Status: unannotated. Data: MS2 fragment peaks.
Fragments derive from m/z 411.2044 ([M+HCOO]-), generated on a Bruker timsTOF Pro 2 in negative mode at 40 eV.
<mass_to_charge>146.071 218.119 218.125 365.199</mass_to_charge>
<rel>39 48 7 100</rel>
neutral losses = CH2O2 (formic acid from the adduct) to 365.199
formula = C21H26N4O2
smiles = Cc1cn2cc(NC(=O)CNC(=O)C34CC5CC(CC(C5)C3)C4)ccc2n1
